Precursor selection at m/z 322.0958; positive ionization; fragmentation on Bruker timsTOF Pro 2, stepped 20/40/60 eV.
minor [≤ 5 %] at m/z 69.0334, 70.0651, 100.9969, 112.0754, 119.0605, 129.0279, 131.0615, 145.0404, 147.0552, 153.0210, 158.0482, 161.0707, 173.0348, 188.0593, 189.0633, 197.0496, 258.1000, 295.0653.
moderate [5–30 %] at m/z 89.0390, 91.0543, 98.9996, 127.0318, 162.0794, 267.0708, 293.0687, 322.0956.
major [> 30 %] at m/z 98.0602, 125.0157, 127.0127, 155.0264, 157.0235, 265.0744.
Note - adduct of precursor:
[M+H]+
Enter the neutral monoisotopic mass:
321.0880
Which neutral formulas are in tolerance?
C15H16ClN3O3 (+1.6 ppm), C14H21Cl2NO3 (-4.1 ppm), C10H22ClFNO5P (-7.1 ppm), C8H10F3N9O2 (-7.6 ppm); 68 CHNOPSFCl formulas within 10 ppm
Which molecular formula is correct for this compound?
C15H16ClN3O3
Q: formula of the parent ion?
C15H17ClN3O3+
SMILES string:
COc1ccc(Cl)cc1Cc1noc(C2(C)CNC(=O)C2)n1
Putative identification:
4-{3-[(5-chloro-2-methoxyphenyl)methyl]-1,2,4-oxadiazol-5-yl}-4-methylpyrrolidin-2-one
